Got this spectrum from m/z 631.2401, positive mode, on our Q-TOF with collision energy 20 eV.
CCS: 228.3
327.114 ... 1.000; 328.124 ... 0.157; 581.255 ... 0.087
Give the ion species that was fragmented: [2M+Na]+
Formula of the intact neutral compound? C16H20N2O2S
Top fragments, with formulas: 327.114 C16H20N2NaO2S+
